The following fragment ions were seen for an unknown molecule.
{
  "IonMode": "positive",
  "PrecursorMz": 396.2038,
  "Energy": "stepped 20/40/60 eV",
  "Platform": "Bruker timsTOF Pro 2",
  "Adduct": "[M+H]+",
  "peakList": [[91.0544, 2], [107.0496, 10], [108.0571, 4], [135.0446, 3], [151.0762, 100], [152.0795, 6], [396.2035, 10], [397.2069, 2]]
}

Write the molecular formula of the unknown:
C21H25N5O3
Predicted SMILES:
COc1ccc(Cn2ncc(C)c2NC(=O)c2cc(N(C)C)ccn2)cc1OC
